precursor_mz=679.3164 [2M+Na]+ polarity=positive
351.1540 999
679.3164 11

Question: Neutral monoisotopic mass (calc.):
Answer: 328.1648
Question: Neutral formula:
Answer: C16H20N6O2
Question: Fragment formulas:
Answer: 351.1540 C16H20N6NaO2+
Question: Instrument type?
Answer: Bruker timsTOF Pro 2
Question: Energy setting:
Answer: 20/40/60 eV combined
Question: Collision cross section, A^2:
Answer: 260.9
